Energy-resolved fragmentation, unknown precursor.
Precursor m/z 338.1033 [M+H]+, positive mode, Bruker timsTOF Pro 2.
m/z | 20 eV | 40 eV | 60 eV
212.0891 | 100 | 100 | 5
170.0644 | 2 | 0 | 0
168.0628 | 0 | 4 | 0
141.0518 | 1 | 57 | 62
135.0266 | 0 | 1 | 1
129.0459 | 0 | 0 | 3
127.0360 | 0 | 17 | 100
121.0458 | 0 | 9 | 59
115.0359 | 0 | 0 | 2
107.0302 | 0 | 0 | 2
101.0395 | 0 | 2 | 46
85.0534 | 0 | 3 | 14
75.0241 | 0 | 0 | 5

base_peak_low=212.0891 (C11H12F2NO+); base_peak_high=127.0360 (C7H5F2+)
fragments: 212.0891 C11H12F2NO+; 141.0518 C8H7F2+; 127.0360 C7H5F2+; 85.0534 C4H7NO+
formula: C17H17F2NO2S
smiles: O=C(CCc1cc(F)ccc1F)NCCS(=O)c1ccccc1
